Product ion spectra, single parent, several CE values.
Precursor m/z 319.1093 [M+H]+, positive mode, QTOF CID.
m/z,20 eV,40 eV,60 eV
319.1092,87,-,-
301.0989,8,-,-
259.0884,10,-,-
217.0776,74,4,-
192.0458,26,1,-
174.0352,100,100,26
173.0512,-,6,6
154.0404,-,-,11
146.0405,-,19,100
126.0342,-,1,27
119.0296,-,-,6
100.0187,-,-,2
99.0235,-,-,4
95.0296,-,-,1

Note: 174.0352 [C10H5FNO+] is the top peak at low CE, replaced by 146.0405 [C9H5FN+] once the energy is high.
{"formula": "C16H15FN2O4", "smiles": "C(C(=O)O)C1COCCN1C(=O)c1cc(F)cc2cccnc12"}
